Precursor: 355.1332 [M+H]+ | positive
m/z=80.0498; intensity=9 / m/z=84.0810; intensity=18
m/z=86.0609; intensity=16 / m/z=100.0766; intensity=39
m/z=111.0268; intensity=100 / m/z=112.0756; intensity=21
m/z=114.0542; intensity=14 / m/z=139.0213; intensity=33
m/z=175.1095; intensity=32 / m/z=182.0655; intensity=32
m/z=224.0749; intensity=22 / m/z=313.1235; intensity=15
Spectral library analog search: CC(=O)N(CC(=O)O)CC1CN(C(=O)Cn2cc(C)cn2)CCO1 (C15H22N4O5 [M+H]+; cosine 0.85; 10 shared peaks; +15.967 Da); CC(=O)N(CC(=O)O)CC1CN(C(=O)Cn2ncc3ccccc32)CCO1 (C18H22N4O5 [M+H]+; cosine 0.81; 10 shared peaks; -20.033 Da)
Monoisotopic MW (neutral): 354.1249
Which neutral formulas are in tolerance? C16H22N2O5S (+2.8 ppm), C17H23FN2OS2 (+6.6 ppm), C15H21F3O6 (-8.8 ppm); 87 CHNOPSFCl formulas within 10 ppm
What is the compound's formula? C16H22N2O5S
Precursor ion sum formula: C16H23N2O5S+
Q: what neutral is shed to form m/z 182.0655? C7H11NO4
Structure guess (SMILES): CC(=O)N(CC(=O)O)CC1CN(C(=O)Cc2ccc(C)s2)CCO1
Instrument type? Bruker timsTOF Pro 2
Energy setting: 40 eV
CCS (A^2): 178.5
